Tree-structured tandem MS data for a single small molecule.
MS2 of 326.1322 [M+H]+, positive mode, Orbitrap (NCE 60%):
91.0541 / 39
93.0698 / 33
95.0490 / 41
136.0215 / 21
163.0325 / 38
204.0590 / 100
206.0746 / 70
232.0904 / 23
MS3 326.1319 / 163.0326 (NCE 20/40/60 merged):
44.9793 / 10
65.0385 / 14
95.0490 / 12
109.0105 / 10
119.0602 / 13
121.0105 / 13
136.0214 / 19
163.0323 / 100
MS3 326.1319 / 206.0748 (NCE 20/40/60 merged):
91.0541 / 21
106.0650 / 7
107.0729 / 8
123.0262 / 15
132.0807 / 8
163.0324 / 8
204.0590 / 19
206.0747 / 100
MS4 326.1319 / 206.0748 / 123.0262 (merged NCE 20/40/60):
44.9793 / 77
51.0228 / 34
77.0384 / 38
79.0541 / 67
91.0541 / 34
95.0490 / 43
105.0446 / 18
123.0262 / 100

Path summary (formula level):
C18H20N3OS+, minus C8H8O gives C10H12N3S+, minus C3H5N3 gives C7H7S+
{"formula": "C18H19N3OS", "smiles": "Cc1cccc(-n2c(C)nnc2SCCOc2ccccc2)c1"}
